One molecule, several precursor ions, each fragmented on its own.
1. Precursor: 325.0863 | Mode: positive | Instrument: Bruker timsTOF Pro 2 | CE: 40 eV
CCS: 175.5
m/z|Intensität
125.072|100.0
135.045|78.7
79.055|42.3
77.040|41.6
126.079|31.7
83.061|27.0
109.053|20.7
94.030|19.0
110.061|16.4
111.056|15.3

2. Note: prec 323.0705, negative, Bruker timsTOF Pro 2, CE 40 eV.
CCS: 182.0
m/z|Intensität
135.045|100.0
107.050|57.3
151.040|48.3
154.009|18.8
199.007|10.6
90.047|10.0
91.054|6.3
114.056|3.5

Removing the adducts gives 324.0790 from 325.0863 as [M+H]+, 324.0778 from 323.0705 as [M-H]-.
What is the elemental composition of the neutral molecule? C14H16N2O5S
Which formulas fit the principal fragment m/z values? from the [M-H]- precursor, 199.007 C8H7O4S-; 154.009 C7H6O2S-; 135.045 C8H7O2-; 107.050 C7H7O-; 90.047 C7H6-
Assigned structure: CCc1noc(C)c1NS(=O)(=O)c1ccc(C(=O)O)c(C)c1
